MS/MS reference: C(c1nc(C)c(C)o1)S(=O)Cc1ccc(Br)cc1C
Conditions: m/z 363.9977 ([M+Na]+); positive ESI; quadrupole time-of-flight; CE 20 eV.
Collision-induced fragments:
major, above 30% of base peak: 181.018 [C6H8NNaO2S+]. moderate, 5-30%: 133.051 [C6H8NNaO+] 253.936 363.998 [C14H16BrNNaO2S+].
Ion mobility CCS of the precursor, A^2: 174.6
